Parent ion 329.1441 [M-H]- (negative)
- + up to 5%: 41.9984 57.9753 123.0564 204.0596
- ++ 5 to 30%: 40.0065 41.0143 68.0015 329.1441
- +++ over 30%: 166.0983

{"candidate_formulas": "C17H22N4OS (-0.2 ppm), C12H25F2N2O4P (-1.9 ppm), C12H17F3N8 (-4.4 ppm), C19H23ClN2O (+4.5 ppm), C14H28F2O2S2 (+4.5 ppm); 23 CHNOPSFCl formulas within 5 ppm", "formula": "C17H22N4OS", "precursor_ion": "C17H21N4OS-", "smiles": "c1(-c2nnc(NC(=O)CCC3CCNC3)s2)cc(C)cc(C)c1", "instrument": "Orbitrap ID-X, MSn scans merged into one pseudo-MS2", "collision_energy": "merged NCE 20/40/45/60"}
